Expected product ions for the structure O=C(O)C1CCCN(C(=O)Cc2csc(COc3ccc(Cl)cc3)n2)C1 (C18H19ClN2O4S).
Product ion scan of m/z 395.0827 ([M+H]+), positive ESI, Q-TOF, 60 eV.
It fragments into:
+++ (above 30% of base peak)	84.0809 [C5H10N+], 110.0061 [C5H4NS+], 111.0139 [C5H5NS+], 112.0758 [C6H10NO+]
++ (5-30%)	128.0711 [C6H10NO2+], 130.0865 [C6H12NO2+], 139.0088
CCS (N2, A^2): 191.4
